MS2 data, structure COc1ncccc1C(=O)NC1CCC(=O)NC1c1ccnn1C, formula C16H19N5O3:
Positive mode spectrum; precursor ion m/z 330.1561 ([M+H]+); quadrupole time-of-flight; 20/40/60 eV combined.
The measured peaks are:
78.0341 20 C5H4N+ / 80.0497 7 C5H6N+ / 95.0606 3 C5H7N2+ / 106.0290 4 C6H4NO+ / 108.0446 4 C6H6NO+ / 136.0399 100 C7H6NO2+ / 153.0663 4 C7H9N2O2+ / 177.1140 15 C9H13N4+ / 178.0980 15 C9H12N3O+ / 248.1031 2 C12H14N3O3+ / 295.1197 3 C16H15N4O2+ / 313.1311 2 C16H17N4O3+ / 330.1565 6 C16H20N5O3+
Ion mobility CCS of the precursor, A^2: 179.7
